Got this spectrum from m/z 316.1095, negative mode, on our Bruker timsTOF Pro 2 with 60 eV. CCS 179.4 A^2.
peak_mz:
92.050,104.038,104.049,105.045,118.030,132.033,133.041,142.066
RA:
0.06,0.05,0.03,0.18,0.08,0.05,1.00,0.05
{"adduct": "[M-H]-", "formula": "C19H15N3O2", "smiles": "Cc1ccn(CC(=O)Nc2cccc3ccccc23)c(=O)c1C#N"}
